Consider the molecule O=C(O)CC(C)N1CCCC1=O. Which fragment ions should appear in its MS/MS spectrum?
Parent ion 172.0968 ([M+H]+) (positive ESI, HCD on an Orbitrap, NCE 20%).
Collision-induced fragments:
mz | 69.033 | 86.060 | 112.076 | 154.086 | 172.097
Rel. Int. | 52 | 56 | 999 | 302 | 48
